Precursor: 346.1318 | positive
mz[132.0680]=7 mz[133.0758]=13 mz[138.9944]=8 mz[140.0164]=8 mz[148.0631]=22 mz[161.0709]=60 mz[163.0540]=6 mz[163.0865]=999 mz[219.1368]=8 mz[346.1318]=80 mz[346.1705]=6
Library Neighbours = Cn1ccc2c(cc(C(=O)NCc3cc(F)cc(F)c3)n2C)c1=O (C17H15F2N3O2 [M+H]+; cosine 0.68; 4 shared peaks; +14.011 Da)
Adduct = [M+H]+
Formula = C18H20ClN3O2
Fragments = 163.0865 C9H11N2O+; 161.0709 C9H9N2O+
Smiles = Cn1nc2c(cc1=O)CC(NC(=O)CCc1cccc(Cl)c1)CC2
Instrument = Orbitrap ID-X
Collision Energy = NCE 20/30/60 merged
